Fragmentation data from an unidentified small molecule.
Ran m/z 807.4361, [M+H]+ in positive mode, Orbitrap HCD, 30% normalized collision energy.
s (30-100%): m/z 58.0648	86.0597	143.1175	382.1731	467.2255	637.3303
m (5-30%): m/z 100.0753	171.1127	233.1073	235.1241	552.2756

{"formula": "C42H56F2N8O6", "name": "Birinapant", "smiles": "CCC(NC(=O)C(C)NC)C(=O)N1CC(O)CC1Cc1c(-c2[nH]c3cc(F)ccc3c2CC2CC(O)CN2C(=O)C(CC)NC(=O)C(C)NC)[nH]c2cc(F)ccc12"}
